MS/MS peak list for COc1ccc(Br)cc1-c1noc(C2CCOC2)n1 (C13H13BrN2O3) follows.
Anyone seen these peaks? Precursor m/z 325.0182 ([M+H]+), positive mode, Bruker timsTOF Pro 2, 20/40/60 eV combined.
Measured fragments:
large (30-100%)	99.0447 / 226.9817 [C8H8BrN2O+]
medium (5-30%)	71.0498 [C4H7O+] / 197.9557 / 211.9590 [C7H5BrN2O+] / 325.0187 [C13H14BrN2O3+]
small (0-5%)	93.0585 / 199.9708
